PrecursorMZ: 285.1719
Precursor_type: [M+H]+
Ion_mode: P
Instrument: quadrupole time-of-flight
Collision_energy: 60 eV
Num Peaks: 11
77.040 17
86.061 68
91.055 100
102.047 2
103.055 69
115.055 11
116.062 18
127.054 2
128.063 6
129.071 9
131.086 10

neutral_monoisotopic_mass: 284.1637. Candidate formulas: C16H20N4O (+3.2 ppm), C8H24N6O3S (+5.5 ppm), C15H24O5 (+7.9 ppm), C9H17FN10 (+8.6 ppm); 16 CHNOPSFCl formulas within 10 ppm. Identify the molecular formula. C16H20N4O. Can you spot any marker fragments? 77.040 = phenyl. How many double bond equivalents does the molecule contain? 9. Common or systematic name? N-(1-phenylcyclobutyl)-4-(1H-1,2,4-triazol-1-yl)butanamide. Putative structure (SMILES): O=C(CCCn1cncn1)NC1(c2ccccc2)CCC1.
